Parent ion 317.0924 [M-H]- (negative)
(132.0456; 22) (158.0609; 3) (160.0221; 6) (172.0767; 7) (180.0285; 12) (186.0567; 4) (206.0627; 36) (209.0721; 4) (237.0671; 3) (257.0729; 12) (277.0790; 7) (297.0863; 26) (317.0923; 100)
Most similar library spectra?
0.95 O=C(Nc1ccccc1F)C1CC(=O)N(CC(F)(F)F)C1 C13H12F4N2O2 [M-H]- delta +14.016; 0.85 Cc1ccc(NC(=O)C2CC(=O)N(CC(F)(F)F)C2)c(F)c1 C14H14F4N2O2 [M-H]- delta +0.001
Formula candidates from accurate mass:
C14H14F4N2O2 (+1.7 ppm), C12H19F4O3P (-3.5 ppm), C17H13F3N2O (+5.3 ppm), C15H18N4S2 (+7.5 ppm); 66 CHNOPSFCl formulas within 10 ppm
Which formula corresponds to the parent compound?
C14H14F4N2O2
What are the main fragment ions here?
297.0863 C14H12F3N2O2-; 206.0627 C11H9FNO2-; 132.0456 C8H6NO-
Detected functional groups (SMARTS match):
amide; lactam; benzene ring; trifluoromethyl; aryl fluoride
Tentative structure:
Cc1ccc(F)c(NC(=O)C2CC(=O)N(CC(F)(F)F)C2)c1
Which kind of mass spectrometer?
Bruker timsTOF Pro 2
Energy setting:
20 eV
Collision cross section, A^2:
170.9
